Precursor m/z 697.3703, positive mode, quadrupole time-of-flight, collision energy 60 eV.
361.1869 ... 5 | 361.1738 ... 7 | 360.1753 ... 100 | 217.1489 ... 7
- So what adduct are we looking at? [2M+Na]+
- What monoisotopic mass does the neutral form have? 337.1903
- So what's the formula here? C19H23N5O
